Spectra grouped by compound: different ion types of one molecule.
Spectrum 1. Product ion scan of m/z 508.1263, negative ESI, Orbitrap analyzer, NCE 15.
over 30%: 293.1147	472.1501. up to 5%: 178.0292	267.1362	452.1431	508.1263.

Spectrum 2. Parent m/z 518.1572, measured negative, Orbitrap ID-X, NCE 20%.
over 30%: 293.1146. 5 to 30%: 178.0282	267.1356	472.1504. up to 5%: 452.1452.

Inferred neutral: 473.1569 from 508.1263 as [M+Cl]-, 473.1590 from 518.1572 as [M+HCOO]-
FORMULA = C22H19F4N7O
FRAGMENTS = from the [M+Cl]- precursor, 472.1501 C22H18F4N7O-; 267.1362 C14H15N6-
CLASS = Pyrazoles
SMILES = O=C(Nc1ccc(-c2nn(C(C)C)c3ncnc(N)c23)cc1)Nc1cc(C(F)(F)F)ccc1F
NAME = AD80
